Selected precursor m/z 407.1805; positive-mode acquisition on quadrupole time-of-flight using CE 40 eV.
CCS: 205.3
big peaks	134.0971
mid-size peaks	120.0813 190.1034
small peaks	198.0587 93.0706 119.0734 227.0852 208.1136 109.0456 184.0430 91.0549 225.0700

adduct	[M+H]+
formula	C21H27FN2O3S
smiles	Cc1ccc(S(=O)(=O)N2CCC(O)(Cc3ccccc3F)CC2)cc1N(C)C
